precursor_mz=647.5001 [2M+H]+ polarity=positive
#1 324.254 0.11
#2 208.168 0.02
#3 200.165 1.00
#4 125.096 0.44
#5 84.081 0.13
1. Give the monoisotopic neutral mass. 323.2460
2. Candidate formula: C19H33NO3
3. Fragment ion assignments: 324.254 C19H34NO3+, 200.165 C11H22NO2+, 125.096 C8H13O+, 84.081 C5H10N+
4. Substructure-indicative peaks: 84.081 = tetrahydropyridinium (piperidine type)
5. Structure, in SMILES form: CC1(C)C(C(=O)N2CCC(OCC3CCCCO3)CC2)C1(C)C
6. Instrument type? Bruker timsTOF Pro 2
7. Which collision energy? 60 eV
8. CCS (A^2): 276.9
